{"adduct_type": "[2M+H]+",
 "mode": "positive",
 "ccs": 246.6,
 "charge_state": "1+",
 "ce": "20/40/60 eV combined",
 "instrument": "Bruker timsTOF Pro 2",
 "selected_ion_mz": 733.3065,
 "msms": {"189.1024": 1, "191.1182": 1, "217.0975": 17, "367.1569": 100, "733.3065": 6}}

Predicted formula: C20H19FN4O2. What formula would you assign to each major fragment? 367.1569 C20H20FN4O2+; 217.0975 C12H13N2O2+. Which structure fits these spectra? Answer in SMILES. N#Cc1ccc(CNC(=O)N2CC3CC(C2)c2cccc(=O)n2C3)cc1F.
